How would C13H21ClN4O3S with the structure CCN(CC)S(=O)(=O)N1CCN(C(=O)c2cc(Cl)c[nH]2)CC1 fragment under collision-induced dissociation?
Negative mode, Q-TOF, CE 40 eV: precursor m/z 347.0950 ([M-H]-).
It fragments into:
m/z          Intensity    annotation
======================================
63.9627      72           O2S-
78.9734      283          HNO2S-
99.9957      374          C4H3ClN-
123.0230     413          C2H7N2O2S-
124.9908     118          C5H2ClN2-
151.0547     596          C4H11N2O2S-
167.0019     1000         C7H4ClN2O-
169.0178     573          C7H6ClN2O-
181.0167     159          C8H6ClN2O-
194.0504     117          C9H9ClN3-
210.0440     130          C9H9ClN3O-
220.1130     577          C8H18N3O2S-
CCS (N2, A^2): 180.7
